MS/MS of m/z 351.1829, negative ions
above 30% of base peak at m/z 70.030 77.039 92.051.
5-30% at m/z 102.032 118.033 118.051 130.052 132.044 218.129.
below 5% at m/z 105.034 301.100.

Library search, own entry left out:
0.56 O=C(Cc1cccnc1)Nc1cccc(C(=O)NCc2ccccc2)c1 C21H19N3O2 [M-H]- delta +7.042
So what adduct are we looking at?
[M-H]-
Based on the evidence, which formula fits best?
C20H24N4O2
Structure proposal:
O=C(NCc1ccccc1)NC1CCN(C(=O)Nc2ccccc2)CC1
MS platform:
Bruker timsTOF Pro 2
Collision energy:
60 eV
Collision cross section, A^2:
182.9
